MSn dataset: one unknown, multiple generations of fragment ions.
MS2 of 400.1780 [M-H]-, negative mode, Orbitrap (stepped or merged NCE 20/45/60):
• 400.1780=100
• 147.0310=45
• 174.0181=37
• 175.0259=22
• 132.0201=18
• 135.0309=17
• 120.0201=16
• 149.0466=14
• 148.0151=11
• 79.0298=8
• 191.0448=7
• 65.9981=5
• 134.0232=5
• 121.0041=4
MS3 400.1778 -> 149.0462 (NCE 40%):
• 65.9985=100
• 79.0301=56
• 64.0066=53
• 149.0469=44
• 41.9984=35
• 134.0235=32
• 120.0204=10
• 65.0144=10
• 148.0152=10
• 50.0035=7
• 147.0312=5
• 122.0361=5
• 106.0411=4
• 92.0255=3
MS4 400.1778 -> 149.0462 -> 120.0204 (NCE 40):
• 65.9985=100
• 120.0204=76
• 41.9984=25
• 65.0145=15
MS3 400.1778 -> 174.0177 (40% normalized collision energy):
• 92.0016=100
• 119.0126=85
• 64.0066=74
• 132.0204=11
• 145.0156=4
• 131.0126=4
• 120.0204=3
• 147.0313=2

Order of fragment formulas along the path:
C23H22N5O2- -(C17H17NO)-> C6H5N4O- -(CH3N)-> C5H2N3O-
C23H22N5O2- -(C16H20N)-> C7H2N4O2-
FORMULA	C23H23N5O2
SMILES	O=C(Cn1ncc2c(=O)[nH]cnc21)NC(CCCc1ccccc1)c1ccccc1
